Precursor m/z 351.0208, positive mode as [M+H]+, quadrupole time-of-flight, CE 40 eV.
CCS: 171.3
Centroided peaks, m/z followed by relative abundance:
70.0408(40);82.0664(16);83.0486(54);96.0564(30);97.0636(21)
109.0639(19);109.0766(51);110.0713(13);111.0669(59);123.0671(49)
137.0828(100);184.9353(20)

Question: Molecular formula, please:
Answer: C12H11BrN6O2
Question: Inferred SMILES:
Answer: CN1Cc2nncn2CC1c1nc(-c2ccc(Br)o2)no1
